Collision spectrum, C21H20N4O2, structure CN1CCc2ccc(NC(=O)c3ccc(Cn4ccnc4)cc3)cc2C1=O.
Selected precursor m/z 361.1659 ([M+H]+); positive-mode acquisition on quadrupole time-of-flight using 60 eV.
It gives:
89.0393	19
90.0469	56
91.0549	90
118.0420	24
119.0496	100
130.0657	7
146.0605	7
193.0896	10
203.0735	10
206.0967	7
207.1042	7
208.1122	7
218.0968	10
263.1186	5
CCS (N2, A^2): 183.7
